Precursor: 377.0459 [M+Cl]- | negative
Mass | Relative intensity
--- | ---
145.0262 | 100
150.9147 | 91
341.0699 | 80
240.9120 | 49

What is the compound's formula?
C14H13F3N4OS
Fragmentation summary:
341.0699 C14H12F3N4OS-
What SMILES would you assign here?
Cc1nnc(N2CC(NC(=O)c3ccccc3C(F)(F)F)C2)s1
Which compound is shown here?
N-[1-(5-Methyl-1,3,4-thiadiazol-2-yl)azetidin-3-yl]-2-(trifluoromethyl)benzamide
Instrument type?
Orbitrap ID-X
Which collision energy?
stepped or merged NCE 15/20/60
